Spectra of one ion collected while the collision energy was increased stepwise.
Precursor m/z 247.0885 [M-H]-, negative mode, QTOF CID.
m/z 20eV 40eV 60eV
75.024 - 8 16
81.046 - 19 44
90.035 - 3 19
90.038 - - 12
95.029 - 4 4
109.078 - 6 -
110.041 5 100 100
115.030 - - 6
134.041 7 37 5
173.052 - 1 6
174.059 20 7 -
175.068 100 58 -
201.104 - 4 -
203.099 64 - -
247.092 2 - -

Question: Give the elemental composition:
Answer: C13H13FN2O2
Question: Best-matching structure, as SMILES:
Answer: CCCc1c(C(=O)O)cnn1-c1cccc(F)c1
Question: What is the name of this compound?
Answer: 1-(3-fluorophenyl)-5-propyl-1H-pyrazole-4-carboxylic acid
